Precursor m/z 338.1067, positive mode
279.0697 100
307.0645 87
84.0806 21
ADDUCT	[M+H]+
CANDIDATE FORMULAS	C16H17ClFN3O2 (+0.3 ppm), C11H14F3N5O4 (-1.1 ppm), C10H18F3NO8 (+2.9 ppm); 34 CHNOPSFCl formulas within 5 ppm
FORMULA	C16H17ClFN3O2
FRAGMENTS	307.0645 C15H13ClFN2O2+, 279.0697 C14H13ClFN2O+, 84.0806 C5H10N+
NEUTRAL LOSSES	CH5N (methylamine) to 307.0645
GROUPS	amide, benzene ring, indole, piperidine, aryl fluoride, aryl chloride
SMILES	CNC(=O)C1CCCCN1C(=O)c1[nH]c2ccc(F)cc2c1Cl
NAME	1-(3-chloro-5-fluoro-1H-indole-2-carbonyl)-N-methylpiperidine-2-carboxamide
INSTRUMENT	Orbitrap ID-X
COLLISION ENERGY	NCE 15
